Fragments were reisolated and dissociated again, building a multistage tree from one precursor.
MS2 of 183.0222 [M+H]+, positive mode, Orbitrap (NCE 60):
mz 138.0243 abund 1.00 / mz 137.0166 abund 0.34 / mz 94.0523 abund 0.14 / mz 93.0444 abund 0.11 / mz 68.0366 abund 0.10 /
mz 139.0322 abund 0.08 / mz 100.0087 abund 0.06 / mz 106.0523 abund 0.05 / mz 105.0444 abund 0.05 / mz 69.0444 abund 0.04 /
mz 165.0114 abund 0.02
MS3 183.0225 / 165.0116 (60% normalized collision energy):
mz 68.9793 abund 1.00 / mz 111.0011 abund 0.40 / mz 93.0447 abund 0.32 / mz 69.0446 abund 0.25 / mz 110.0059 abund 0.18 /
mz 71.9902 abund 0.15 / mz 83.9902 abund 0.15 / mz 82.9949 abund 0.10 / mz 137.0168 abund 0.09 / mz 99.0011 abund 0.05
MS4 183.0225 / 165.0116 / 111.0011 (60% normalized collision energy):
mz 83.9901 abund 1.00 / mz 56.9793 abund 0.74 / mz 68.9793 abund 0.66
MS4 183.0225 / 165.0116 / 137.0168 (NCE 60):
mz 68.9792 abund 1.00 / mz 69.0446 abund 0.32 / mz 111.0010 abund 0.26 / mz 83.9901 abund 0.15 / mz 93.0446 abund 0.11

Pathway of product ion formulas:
C7H7N2O2S+, minus H2O gives C7H5N2OS+, minus C3H2O gives C4H3N2S+
C7H7N2O2S+, minus H2O gives C7H5N2OS+, minus CO gives C6H5N2S+
formula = C7H6N2O2S
smiles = O=C(O)Cc1csc2nccn12
